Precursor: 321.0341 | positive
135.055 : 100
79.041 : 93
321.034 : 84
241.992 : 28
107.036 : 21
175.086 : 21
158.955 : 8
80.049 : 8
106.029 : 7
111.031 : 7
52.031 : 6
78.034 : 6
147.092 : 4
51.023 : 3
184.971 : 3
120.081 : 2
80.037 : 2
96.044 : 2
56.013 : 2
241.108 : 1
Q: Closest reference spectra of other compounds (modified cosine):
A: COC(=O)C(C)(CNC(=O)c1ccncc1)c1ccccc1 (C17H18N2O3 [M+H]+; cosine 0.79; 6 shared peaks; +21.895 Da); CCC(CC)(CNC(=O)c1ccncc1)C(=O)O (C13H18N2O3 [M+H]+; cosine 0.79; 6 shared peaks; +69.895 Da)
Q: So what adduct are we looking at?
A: [M+H]+
Q: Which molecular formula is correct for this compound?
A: C13H13BrN4O
Q: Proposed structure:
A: O=C(c1ccncc1)N1CC(Cn2cc(Br)cn2)C1
Q: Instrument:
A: Orbitrap ID-X, MSn scans merged into one pseudo-MS2
Q: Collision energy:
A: merged NCE 20/30/40/60
